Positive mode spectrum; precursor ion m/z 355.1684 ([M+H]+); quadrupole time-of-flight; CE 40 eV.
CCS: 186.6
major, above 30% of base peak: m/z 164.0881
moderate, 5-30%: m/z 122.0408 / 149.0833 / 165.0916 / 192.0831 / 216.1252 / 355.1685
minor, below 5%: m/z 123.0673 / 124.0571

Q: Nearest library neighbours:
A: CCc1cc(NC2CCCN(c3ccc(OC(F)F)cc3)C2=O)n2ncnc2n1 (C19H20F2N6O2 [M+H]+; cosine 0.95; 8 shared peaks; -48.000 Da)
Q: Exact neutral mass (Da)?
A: 354.1604
Q: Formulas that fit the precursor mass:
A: C20H22F4O (+1.3 ppm), C17H32ClFS2 (-1.9 ppm), C18H19FN6O (+1.9 ppm), C10H23FN8O3S (+3.8 ppm), C20H22N2O4 (+8.9 ppm); 60 CHNOPSFCl formulas within 10 ppm
Q: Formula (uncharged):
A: C18H19FN6O
Q: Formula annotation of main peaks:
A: 192.0831 C11H11FNO+; 164.0881 C10H11FN+; 122.0408 C7H5FN+
Q: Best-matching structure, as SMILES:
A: C1(=O)C(Nc2cc(CC)nc3ncnn23)CCCN1c1ccccc1F
